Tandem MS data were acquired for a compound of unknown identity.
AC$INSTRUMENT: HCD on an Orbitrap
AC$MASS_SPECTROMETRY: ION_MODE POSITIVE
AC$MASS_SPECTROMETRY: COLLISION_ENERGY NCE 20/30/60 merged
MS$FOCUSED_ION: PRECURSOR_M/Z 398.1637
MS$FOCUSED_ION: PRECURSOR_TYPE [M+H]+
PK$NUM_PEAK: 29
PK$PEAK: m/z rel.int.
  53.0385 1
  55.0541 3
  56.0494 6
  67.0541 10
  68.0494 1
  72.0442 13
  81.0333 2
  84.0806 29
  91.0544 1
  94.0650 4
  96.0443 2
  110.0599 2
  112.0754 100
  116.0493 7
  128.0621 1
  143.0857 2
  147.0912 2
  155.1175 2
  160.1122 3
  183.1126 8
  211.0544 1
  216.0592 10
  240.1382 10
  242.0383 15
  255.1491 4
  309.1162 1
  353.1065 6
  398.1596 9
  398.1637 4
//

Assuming [M+H]+, subtracting the adduct gives 398.1637 - 1.0073 = 397.1564 Da for the neutral.
51 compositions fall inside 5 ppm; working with C20H23N5O2S (-2.1 ppm; RDBE 12).
Product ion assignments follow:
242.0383 C12H8N3OS+, loss of C8H16N2O
216.0592 C11H10N3S+, loss of C9H14N2O2
183.1126 C9H15N2O2+, loss of C11H9N3S
112.0754 C6H10NO+, loss of C14H14N4OS
84.0806 C5H10N+, loss of C15H14N4O2S; tetrahydropyridinium (piperidine type)
72.0442 C3H6NO+, loss of C17H18N4OS
67.0541 C5H7+, loss of C15H17N5O2S
Output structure CN(C)C(=O)N1CCC(C(=O)Nc2ncc(Cc3ccc(C#N)cc3)s2)CC1, formula C20H23N5O2S.
